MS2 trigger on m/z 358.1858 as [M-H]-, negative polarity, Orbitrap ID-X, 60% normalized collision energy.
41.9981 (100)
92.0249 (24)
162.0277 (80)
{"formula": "C16H24F3N5O", "fragments": "162.0277 C5H3F3N3-; 92.0249 C4H2N3-; 41.9981 CNO-", "diagnostic_ions": "41.9981 = cyanate", "groups": "urea; pyrimidine; trifluoromethyl", "smiles": "O=C(NCCNc1nccc(C(F)(F)F)n1)N1CCCC(C)(C)CC1"}
